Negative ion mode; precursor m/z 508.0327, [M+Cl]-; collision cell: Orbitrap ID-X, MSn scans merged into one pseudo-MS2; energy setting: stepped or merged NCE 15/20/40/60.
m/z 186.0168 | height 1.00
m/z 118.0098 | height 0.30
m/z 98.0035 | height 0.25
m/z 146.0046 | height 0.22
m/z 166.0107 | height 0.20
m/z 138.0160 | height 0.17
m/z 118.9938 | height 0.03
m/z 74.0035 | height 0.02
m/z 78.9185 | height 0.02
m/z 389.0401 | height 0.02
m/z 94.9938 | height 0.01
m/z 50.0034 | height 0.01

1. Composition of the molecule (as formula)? C20H13F6N3O2S
2. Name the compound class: Benzoic acids and derivatives
3. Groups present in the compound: amide; nitrile; thioether; benzene ring; trifluoromethyl
4. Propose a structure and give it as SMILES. CC(C#N)(COc1cc(C#N)ccc1C(F)(F)F)NC(=O)c1ccc(SC(F)(F)F)cc1
5. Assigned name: Monepantel
